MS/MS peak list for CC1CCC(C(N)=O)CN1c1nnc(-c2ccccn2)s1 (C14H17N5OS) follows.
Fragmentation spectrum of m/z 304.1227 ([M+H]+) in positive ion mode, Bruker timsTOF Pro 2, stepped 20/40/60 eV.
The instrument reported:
Ion m/z	intensity
304.123	1.00
287.096	0.93
180.023	0.57
81.070	0.26
105.045	0.17
191.039	0.16
CCS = 166.3
